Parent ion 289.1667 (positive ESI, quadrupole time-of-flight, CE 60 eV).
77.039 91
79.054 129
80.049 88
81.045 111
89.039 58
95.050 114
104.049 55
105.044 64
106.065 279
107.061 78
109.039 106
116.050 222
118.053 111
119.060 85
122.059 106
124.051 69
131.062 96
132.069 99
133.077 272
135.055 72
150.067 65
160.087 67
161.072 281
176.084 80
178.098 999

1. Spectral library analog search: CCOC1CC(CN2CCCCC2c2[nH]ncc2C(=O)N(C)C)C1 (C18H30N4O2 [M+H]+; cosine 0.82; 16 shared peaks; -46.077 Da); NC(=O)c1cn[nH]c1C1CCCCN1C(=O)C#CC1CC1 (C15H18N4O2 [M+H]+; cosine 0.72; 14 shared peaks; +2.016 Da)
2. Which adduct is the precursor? [M+H]+
3. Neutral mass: 288.1586
4. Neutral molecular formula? C15H20N4O2
5. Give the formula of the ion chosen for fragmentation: C15H21N4O2+
6. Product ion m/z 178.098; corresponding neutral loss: C6H9NO
7. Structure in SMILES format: CC(C)C#CC(=O)N1CCCCC1c1[nH]ncc1C(N)=O
